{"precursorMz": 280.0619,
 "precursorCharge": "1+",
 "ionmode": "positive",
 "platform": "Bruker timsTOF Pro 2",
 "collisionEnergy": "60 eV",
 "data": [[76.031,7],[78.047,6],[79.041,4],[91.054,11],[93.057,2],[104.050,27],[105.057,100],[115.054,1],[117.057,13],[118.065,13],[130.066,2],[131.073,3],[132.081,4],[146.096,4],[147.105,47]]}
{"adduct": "[M+H]+", "precursor_ion": "C11H13F3NO2S+", "fragments": "147.105 C10H13N+; 105.057 C7H7N+; 104.050 C7H6N+", "formula": "C11H12F3NO2S", "rdbe": "5", "smiles": "O=S(=O)(c1ccc(N2CCCC2)cc1)C(F)(F)F"}
